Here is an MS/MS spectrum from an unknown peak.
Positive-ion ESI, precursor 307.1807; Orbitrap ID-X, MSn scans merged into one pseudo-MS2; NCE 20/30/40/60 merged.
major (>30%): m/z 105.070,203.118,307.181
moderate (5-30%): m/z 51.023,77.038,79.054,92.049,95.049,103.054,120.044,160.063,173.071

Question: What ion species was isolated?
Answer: [M+H]+
Question: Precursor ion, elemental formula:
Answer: C20H23N2O+
Question: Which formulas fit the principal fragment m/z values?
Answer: 203.118 C12H15N2O+; 173.071 C10H9N2O+; 160.063 C9H8N2O+; 105.070 C8H9+; 103.054 C8H7+; 79.054 C6H7+; 77.038 C6H5+
Question: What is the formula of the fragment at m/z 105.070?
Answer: C8H9+
Question: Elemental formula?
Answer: C20H22N2O
Question: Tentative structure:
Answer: CCCCc1nc2ccccc2c(=O)n1CCc1ccccc1
